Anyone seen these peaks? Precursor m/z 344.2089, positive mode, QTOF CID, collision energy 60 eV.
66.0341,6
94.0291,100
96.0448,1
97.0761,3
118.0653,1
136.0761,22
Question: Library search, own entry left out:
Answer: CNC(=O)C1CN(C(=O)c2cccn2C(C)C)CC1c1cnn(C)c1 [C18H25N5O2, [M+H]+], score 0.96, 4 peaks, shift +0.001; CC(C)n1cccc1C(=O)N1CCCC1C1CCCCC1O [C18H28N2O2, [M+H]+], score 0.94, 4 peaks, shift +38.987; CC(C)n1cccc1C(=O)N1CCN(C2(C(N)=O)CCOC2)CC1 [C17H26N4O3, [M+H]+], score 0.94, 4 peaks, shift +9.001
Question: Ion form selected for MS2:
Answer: [M+H]+
Question: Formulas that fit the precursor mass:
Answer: C18H25N5O2 (+2.3 ppm), C12H30ClN5O4 (+8.7 ppm), C11H30N5O5P (+9.2 ppm); 28 CHNOPSFCl formulas within 10 ppm
Question: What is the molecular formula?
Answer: C18H25N5O2
Question: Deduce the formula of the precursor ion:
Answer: C18H26N5O2+
Question: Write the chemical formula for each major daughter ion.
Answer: 136.0761 C8H10NO+, 97.0761 C5H9N2+, 94.0291 C5H4NO+, 66.0341 C4H4N+
Question: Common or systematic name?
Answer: 2-(3-cyclopropyl-1,2,4-oxadiazol-5-yl)-1-methyl-4-[1-(propan-2-yl)-1H-pyrrole-2-carbonyl]piperazine
Question: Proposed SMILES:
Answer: CC(C)n1cccc1C(=O)N1CCN(C)C(c2nc(C3CC3)no2)C1
